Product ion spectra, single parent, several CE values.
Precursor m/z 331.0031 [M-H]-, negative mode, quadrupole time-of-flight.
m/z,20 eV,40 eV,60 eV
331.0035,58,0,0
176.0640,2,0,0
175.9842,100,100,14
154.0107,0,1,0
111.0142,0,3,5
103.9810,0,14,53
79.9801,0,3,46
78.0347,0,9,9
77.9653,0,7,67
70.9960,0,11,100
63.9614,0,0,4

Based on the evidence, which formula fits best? C12H10F2N2O3S2. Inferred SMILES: Cc1cc(S(N)(=O)=O)sc1C(=O)Nc1ccc(F)c(F)c1. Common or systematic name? N-(3,4-difluorophenyl)-3-methyl-5-sulfamoylthiophene-2-carboxamide.
